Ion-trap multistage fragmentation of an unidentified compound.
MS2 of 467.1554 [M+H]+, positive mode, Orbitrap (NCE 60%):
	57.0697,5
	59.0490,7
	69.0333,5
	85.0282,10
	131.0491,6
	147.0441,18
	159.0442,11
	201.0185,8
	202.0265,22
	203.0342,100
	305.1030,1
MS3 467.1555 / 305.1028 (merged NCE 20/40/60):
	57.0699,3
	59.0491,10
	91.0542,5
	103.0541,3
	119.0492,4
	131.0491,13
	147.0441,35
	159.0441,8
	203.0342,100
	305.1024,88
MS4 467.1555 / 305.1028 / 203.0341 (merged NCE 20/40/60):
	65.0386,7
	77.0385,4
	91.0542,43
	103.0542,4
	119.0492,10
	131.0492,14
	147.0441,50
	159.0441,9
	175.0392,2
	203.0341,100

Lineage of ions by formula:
C22H27O11+, minus C6H10O5 gives C16H17O6+, minus C5H10O2 gives C11H7O4+
Formula: C22H26O11
Class: Coumarins and derivatives / Furanocoumarins
Smiles: CC(C)(OC1OC(CO)C(O)C(O)C1O)C(O)COc1c2ccoc2cc2oc(=O)ccc12
Reported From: Prangos pabularia
